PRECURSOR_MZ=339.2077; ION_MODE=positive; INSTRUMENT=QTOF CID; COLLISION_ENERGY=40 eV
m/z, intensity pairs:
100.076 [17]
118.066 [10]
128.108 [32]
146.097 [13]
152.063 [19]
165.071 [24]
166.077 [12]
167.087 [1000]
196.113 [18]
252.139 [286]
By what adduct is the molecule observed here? [M+H]+
Monoisotopic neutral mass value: 338.1994
What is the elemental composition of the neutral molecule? C21H26N2O2
Assign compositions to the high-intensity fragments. 252.139 C17H18NO+, 167.087 C13H11+, 128.108 C7H14NO+
Unsaturation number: 10
Predicted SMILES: O=C(NCCCN1CCOCC1)C(c1ccccc1)c1ccccc1
Title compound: N-[3-(morpholin-4-yl)propyl]-2,2-diphenylacetamide
